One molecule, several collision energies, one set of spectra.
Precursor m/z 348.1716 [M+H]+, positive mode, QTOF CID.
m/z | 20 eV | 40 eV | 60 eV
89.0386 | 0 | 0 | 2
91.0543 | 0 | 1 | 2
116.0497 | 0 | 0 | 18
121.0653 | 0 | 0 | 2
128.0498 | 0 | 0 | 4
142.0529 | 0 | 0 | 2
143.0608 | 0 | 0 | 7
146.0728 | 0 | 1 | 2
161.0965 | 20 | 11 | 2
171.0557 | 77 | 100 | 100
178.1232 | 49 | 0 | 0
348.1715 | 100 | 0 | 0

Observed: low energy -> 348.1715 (C21H22N3O2+) base peak; high energy -> 171.0557 (C10H7N2O+) base peak.
Q: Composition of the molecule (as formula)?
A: C21H21N3O2
Q: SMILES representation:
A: COc1ccc(C2CCCN2C(=O)Nc2cccc3cnccc23)cc1
